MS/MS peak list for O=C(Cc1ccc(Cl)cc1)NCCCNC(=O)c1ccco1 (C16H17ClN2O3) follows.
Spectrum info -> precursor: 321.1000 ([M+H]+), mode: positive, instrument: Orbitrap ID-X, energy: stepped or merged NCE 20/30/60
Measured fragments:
    58.0650 3 <C3H8N+>
    95.0125 66 <C5H3O2+>
    101.0708 5 <C4H9N2O+>
    124.0391 29 <C6H6NO2+>
    125.0151 38 <C7H6Cl+>
    151.0866 10 <C8H11N2O+>
    152.0706 100 <C8H10NO2+>
    169.0972 34 <C8H13N2O2+>
    210.0682 34 <C11H13ClNO+>
    234.0043 4
    253.0741 5 <C12H14ClN2O2+>
    321.1005 28 <C16H18ClN2O3+>
